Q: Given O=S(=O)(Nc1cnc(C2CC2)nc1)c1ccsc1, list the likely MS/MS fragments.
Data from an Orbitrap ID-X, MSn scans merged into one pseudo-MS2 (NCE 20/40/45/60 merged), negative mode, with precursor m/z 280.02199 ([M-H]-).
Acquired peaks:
major (30-100%) at m/z 280.02114 [C11H10N3O2S2-],182.07216.
moderate (5-30%) at m/z 184.08787,172.08791,216.05986,140.02540,142.04108,215.05212.
